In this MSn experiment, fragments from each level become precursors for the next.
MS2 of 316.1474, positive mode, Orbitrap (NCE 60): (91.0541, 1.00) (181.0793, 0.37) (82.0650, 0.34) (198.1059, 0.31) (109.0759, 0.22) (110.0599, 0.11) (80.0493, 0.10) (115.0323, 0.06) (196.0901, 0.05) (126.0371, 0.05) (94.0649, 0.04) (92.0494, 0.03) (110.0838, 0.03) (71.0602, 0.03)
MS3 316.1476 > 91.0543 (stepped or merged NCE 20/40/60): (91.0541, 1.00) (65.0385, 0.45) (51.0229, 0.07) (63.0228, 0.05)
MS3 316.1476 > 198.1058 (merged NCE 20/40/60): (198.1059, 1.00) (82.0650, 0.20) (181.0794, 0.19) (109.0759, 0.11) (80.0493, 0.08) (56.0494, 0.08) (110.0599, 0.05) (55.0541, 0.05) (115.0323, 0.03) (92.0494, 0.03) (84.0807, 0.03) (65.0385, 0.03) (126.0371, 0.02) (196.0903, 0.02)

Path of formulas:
C17H22N3OS+ -(C10H15N3OS)-> C7H7+
C17H22N3OS+ -(C8H6O)-> C9H16N3S+
What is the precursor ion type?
[M+H]+
Composition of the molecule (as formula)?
C17H21N3OS
Molecular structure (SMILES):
N1(C(=O)Cc2ccccc2)CCC(c2nnc(CC)s2)CC1
